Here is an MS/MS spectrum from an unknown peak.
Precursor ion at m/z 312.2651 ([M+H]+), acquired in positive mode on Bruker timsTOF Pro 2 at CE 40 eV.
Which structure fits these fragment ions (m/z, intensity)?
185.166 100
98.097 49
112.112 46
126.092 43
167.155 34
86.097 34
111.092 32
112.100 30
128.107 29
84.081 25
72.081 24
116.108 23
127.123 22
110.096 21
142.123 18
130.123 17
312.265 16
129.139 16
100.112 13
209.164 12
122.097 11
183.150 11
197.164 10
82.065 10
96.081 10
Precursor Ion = C17H34N3O2+
Fragments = 185.166 C10H21N2O+; 167.155 C10H19N2+; 126.092 C7H12NO+; 112.112 C7H14N+; 112.100 C6H12N2+; 111.092 C6H11N2+; 98.097 C6H12N+; 86.097 C5H12N+
Diagnostic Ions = 84.081 = tetrahydropyridinium (piperidine type)
Formula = C17H33N3O2
Groups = amide; alcohol; tertiary amine; piperidine
Smiles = C1C(C)CCCN1C(=O)CN1CCCN(CC(C)(C)O)CC1
Name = 2-[4-(2-hydroxy-2-methylpropyl)-1,4-diazepan-1-yl]-1-(3-methylpiperidin-1-yl)ethan-1-one
